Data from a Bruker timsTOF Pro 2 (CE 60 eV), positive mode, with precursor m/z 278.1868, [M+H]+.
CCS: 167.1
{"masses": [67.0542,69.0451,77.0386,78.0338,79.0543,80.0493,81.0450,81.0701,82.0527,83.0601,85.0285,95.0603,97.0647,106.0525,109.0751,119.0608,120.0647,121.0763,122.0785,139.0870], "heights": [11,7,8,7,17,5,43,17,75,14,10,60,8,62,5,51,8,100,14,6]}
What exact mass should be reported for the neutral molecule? 277.1790. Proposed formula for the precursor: C15H24N3O2+. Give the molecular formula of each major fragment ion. 121.0763 C7H9N2+, 106.0525 C6H6N2+, 82.0527 C4H6N2+. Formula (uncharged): C15H23N3O2. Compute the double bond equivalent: 6. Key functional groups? amide, imidazole. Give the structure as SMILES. O=C(CCC1CCCCO1)NC1CCc2nccn2C1. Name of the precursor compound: N-{5H,6H,7H,8H-imidazo[1,2-a]pyridin-6-yl}-3-(oxan-2-yl)propanamide.
